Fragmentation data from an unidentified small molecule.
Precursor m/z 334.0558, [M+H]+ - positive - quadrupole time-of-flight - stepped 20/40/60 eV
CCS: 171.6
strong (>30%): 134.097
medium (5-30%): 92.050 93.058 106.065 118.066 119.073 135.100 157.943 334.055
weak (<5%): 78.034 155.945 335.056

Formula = C15H16BrN3O
Smiles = CC(C)C(NC(=O)c1cncc(Br)c1)c1ccccn1
